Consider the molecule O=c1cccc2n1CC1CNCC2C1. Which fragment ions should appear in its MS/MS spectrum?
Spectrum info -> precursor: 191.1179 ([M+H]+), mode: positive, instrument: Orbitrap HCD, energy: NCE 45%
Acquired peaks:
Major: 44.0494 148.0756 191.1181
Minor: 82.0649 133.0521 162.0914
